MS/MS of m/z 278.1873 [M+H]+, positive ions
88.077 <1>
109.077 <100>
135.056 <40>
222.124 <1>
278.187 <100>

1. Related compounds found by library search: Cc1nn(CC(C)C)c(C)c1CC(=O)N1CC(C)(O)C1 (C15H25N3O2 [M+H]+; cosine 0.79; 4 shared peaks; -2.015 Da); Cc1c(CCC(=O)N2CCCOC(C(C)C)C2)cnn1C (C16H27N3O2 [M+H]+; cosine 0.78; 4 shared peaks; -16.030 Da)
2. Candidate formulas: C13H28NO3P (-2.4 ppm), C15H23N3O2 (+3.6 ppm), C10H24ClN7 (+6.7 ppm), C10H21F2N7 (-9.5 ppm); 9 CHNOPSFCl formulas within 10 ppm
3. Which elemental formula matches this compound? C15H23N3O2
4. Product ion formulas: 135.056 C7H7N2O+, 109.077 C6H9N2+
5. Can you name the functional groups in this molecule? urea; pyridine
6. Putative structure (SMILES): CC1(C)OC(C)(C)CC1NC(=O)Nc1ccnc(C)c1
7. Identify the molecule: 1-(2-methylpyridin-4-yl)-3-(2,2,5,5-tetramethyloxolan-3-yl)urea
8. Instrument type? Bruker timsTOF Pro 2
9. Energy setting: 20 eV
